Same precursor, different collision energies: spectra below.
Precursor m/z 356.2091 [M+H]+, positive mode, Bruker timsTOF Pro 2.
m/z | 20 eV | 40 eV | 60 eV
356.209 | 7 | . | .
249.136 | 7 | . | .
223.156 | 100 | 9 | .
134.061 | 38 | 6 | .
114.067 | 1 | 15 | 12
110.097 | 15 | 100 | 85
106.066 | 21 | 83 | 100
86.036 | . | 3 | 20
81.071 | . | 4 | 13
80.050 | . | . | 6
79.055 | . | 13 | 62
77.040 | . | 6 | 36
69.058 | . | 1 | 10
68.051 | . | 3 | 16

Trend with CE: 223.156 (C11H19N4O+) dominant early, 106.066 (C7H8N+) dominant late.
Product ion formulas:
223.156 C11H19N4O+; 134.061 C8H8NO+; 114.067 C4H8N3O+; 110.097 C7H12N+; 106.066 C7H8N+; 86.036 C2H4N3O+; 81.071 C6H9+; 79.055 C6H7+
Which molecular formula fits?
C19H25N5O2
2D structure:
CCn1c(C2C(C3CC3)CCN2C(=O)c2[nH]ccc2C2CC2)n[nH]c1=O
